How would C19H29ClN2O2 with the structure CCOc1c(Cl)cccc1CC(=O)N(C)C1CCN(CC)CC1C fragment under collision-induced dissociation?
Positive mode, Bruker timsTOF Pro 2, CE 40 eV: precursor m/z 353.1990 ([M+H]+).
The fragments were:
69.0700 100
84.0811 38
97.0890 43
98.0965 67
124.1121 21
126.1283 999
141.0107 45
169.0058 58
Ion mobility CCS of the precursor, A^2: 178.7
